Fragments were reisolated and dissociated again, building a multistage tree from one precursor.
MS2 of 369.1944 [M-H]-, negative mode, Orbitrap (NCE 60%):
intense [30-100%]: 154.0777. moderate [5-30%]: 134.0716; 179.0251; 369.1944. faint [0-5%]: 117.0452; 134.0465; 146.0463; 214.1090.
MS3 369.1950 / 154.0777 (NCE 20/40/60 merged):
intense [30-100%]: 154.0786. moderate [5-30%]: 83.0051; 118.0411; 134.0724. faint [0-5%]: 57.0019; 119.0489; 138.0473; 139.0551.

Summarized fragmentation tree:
C18H22FN8-, minus C11H13N5 gives C7H9FN3-
{"formula": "C18H23FN8", "smiles": "CCc1ncnc(N(C)CC2CCN(c3ncnc4nc[nH]c34)CC2)c1F"}
